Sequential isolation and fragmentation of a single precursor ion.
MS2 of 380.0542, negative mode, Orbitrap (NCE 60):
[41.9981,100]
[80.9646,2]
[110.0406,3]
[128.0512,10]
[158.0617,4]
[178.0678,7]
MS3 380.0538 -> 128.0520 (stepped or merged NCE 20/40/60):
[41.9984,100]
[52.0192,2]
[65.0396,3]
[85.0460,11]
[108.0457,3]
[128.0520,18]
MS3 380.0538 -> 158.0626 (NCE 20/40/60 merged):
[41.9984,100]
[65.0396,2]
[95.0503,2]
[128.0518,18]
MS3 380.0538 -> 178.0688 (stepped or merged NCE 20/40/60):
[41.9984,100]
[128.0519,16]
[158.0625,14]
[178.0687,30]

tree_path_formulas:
C15H17ClF2NO4S- -(C9H10ClFO3S)-> C6H7FNO-
C15H17ClF2NO4S- -(C8H8ClFO2S)-> C7H9FNO2-
C15H17ClF2NO4S- -(C8H7ClO2S)-> C7H10F2NO2-
1. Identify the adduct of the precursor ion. [M-H]-
2. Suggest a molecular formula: C15H18ClF2NO4S
3. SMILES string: C(Cc1cccc(Cl)c1)S(=O)(=O)NC(=O)C(F)(F)C1CCOCC1
